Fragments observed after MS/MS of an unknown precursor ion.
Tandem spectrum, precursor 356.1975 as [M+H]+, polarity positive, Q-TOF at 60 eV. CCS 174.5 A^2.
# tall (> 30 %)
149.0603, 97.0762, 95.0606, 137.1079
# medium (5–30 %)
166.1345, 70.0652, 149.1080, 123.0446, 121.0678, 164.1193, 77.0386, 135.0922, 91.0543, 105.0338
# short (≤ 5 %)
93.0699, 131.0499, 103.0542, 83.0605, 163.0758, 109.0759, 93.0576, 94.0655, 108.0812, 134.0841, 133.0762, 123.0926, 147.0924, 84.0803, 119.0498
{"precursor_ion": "C20H26N3O3+", "fragments": "166.1345 C9H16N3+; 149.0603 C9H9O2+; 137.1079 C8H13N2+; 97.0762 C5H9N2+; 95.0606 C5H7N2+", "diagnostic_ions": "91.0543 = benzyl/tropylium; 77.0386 = phenyl", "formula": "C20H25N3O3", "rdbe": "10", "groups": "amide; benzene ring; piperidine; pyrazole", "smiles": "Cc1cc(C2CCCN(C(=O)CCc3ccc4c(c3)OCCO4)C2)[nH]n1", "name": "3-(2,3-dihydro-1,4-benzodioxin-6-yl)-1-[3-(3-methyl-1H-pyrazol-5-yl)piperidin-1-yl]propan-1-one"}
